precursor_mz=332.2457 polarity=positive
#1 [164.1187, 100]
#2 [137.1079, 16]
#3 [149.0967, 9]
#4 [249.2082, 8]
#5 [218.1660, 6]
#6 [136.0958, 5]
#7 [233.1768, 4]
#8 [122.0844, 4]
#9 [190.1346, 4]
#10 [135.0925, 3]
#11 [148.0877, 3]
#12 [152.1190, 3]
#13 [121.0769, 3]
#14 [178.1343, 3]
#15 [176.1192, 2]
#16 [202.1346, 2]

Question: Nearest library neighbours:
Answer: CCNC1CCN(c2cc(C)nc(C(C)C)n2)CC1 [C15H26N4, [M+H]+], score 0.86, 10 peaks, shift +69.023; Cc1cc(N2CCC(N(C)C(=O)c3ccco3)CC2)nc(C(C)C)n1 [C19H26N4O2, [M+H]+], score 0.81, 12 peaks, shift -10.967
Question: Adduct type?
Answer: [M+H]+
Question: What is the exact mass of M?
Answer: 331.2372
Question: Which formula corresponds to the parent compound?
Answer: C18H29N5O
Question: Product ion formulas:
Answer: 249.2082 C14H25N4+, 233.1768 C13H21N4+, 218.1660 C13H20N3+, 164.1187 C9H14N3+, 137.1079 C8H13N2+
Question: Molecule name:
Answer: 3-cyclopropyl-1-methyl-1-{1-[6-methyl-2-(propan-2-yl)pyrimidin-4-yl]piperidin-4-yl}urea
Question: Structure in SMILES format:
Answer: Cc1cc(N2CCC(N(C)C(=O)NC3CC3)CC2)nc(C(C)C)n1
Question: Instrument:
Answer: Bruker timsTOF Pro 2
Question: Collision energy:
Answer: 60 eV
